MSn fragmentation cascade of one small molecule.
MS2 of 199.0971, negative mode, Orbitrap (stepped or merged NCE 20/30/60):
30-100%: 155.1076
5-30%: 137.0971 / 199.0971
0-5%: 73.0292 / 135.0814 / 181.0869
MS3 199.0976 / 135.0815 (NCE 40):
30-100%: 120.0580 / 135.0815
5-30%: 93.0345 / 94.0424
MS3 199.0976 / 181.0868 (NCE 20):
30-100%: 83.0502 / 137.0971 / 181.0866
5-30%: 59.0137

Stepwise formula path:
C10H15O4-, minus CH4O3 gives C9H11O-
C10H15O4-, minus H2O gives C10H13O3-
adduct: [M-H]-
formula: C10H16O4
class: Lipids and lipid-like molecules > Fatty Acyls > Fatty acids and conjugates
smiles: OC(=O)C(C)CC=CCC(C)C(=O)O
